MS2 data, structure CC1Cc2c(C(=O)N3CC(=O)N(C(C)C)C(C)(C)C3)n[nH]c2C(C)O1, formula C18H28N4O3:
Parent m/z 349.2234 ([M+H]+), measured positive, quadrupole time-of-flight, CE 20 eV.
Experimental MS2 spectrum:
m/z:
84.0804 171.1498 179.0818 262.1552 290.1504 307.1761 349.2234
Relative:
4 7 30 38 100 6 70
assignment:
[C5H10N+] [C9H19N2O+] [C9H11N2O2+] [C14H20N3O2+] [C15H20N3O3+] [C15H23N4O3+] [C18H29N4O3+]
Collision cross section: 188.6
